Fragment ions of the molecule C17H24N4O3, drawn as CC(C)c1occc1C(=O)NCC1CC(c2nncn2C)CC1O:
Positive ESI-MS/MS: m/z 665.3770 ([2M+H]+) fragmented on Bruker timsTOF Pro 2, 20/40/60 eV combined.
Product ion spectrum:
peak_mz	Relative intensity	label
137.0606	16	C8H9O2+
162.1028	8	C9H12N3+
179.1304	3	C9H15N4+
180.1136	3	C9H14N3O+
315.1826	10	C17H23N4O2+
333.1929	100	C17H25N4O3+
Ion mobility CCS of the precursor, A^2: 252.3
